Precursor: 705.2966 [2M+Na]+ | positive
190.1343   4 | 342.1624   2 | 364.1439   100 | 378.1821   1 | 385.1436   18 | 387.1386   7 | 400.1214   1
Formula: C19H20FN3O2
Smiles: c1(F)cc(C(=O)Nc2cccc(C(N)=O)c2C)ccc1N1CCCC1
Instrument: Bruker timsTOF Pro 2
Collision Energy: stepped 20/40/60 eV
Ccs: 261.8
